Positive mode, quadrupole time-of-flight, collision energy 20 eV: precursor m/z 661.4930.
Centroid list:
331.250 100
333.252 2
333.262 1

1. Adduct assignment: [2M+H]+
2. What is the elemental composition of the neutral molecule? C19H30N4O
3. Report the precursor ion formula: C38H61N8O2+
4. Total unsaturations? 7
